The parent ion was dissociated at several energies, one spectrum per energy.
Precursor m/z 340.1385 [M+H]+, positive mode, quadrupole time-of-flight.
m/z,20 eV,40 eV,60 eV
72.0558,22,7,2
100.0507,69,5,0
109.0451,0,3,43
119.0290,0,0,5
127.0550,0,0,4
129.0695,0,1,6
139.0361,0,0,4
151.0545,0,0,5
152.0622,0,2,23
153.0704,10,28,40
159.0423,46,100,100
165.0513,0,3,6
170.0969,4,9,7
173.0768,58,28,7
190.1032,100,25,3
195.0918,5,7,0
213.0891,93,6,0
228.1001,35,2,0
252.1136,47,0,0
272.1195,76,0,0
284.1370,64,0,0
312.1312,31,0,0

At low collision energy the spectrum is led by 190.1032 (C12H13FN+); at high energy, 159.0423 (C8H6F3+) takes over.
Based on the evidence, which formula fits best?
C15H16F3N5O
Suggested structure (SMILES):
O=C(Cn1cnnn1)NC1CCCC1c1ccccc1C(F)(F)F
